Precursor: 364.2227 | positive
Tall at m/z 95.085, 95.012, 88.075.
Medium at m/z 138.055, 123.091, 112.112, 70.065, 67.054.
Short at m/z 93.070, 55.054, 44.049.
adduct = [M+H]+
formula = C19H29N3O4
fragments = 95.085 C7H11+, 95.012 C5H3O2+, 88.075 C4H10NO+
smiles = CC(NC(=O)c1ccoc1)C(=O)NCC1(N2CCOCC2)CCCCC1
instrument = Orbitrap ID-X
collision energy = NCE 60
